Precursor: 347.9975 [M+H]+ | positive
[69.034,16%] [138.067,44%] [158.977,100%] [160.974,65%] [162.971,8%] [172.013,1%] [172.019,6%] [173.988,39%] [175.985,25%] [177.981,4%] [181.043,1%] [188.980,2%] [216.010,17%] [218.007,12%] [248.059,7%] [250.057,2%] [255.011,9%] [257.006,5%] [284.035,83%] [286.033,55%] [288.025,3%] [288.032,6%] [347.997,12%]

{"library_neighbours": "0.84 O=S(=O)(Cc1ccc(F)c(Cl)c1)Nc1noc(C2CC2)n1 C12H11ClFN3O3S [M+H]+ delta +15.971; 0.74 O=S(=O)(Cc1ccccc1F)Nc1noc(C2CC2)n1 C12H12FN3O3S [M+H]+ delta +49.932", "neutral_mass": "346.9898", "formula": "C12H11Cl2N3O3S", "smiles": "Clc1cc(CS(=O)(=O)Nc2noc(C3CC3)n2)ccc1Cl", "name": "N-(5-cyclopropyl-1,2,4-oxadiazol-3-yl)-1-(3,4-dichlorophenyl)methanesulfonamide", "instrument": "Bruker timsTOF Pro 2", "collision_energy": "20 eV", "ccs": "163.4"}
